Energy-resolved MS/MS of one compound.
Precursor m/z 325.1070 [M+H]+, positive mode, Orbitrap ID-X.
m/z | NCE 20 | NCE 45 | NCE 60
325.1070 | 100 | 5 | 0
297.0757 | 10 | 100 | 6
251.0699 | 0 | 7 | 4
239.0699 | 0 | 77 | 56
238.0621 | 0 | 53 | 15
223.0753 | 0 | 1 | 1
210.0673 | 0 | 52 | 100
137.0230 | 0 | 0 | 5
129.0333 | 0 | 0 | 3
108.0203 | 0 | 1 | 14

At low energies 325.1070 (C19H17O5+) dominates the spectrum; 210.0673 (C14H10O2+) does so at high energies.
MS2 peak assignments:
297.0757 C17H13O5+, 239.0699 C15H11O3+, 238.0621 C15H10O3+, 210.0673 C14H10O2+
Which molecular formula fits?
C19H16O5
Class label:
Flavones
Putative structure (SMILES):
CCOC(=O)COc1ccc2c(=O)cc(-c3ccccc3)oc2c1
Identity:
Efloxate
